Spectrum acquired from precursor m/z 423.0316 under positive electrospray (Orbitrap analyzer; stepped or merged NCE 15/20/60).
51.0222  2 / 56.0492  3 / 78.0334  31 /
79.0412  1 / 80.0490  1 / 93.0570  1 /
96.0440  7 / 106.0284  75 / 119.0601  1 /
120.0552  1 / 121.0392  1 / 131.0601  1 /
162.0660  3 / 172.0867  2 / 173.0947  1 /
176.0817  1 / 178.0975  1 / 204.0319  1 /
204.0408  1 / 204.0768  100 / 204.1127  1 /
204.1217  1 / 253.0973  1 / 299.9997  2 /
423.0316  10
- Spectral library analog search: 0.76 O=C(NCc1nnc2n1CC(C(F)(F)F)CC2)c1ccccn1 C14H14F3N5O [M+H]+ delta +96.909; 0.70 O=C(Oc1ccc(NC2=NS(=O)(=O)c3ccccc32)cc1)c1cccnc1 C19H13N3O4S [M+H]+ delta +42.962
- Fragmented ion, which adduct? [M+H]+
- Which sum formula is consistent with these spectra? C16H15IN4O2
- What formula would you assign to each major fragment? 204.0768 C10H10N3O2+; 106.0284 C6H4NO+; 78.0334 C5H4N+
- Total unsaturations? 11
- Proposed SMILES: CC(CC(=O)Nc1ccc(I)cc1)=NNC(=O)c1cccnc1
